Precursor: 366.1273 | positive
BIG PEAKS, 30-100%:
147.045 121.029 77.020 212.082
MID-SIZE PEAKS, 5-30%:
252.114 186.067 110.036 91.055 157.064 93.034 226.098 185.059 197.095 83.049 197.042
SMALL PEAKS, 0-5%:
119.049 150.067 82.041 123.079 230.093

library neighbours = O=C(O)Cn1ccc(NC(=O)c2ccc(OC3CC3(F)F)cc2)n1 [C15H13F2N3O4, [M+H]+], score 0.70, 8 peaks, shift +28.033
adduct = [M+H]+
neutral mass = 365.1187
candidate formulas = C17H17F2N3O4 (+3.6 ppm), C22H17F2NO2 (-7.4 ppm), C16H20F4NO2P (+8.9 ppm); 103 CHNOPSFCl formulas within 10 ppm
formula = C17H17F2N3O4
smiles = CC(C)(C(=O)O)n1ccc(NC(=O)c2ccc(OC3CC3(F)F)cc2)n1
name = 2-{3-[4-(2,2-difluorocyclopropoxy)benzamido]-1H-pyrazol-1-yl}-2-methylpropanoic acid
instrument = Bruker timsTOF Pro 2
collision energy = 60 eV
